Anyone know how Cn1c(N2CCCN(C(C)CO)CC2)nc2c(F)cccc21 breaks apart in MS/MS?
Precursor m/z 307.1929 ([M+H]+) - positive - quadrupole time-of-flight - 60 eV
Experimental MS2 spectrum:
[110.0407,10]|[117.0455,14]
[136.0441,13]|[137.0519,42]
[149.0516,30]|[150.0596,48]
[151.0632,33]|[163.0620,13]
[164.0657,27]|[165.0724,15]
[166.0777,16]|[176.0628,20]
[177.0738,13]|[178.0781,100]
[189.0736,15]|[190.0788,13]
[191.0852,11]|[192.0936,32]
[204.0939,11]|[206.1095,13]
CCS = 166.7
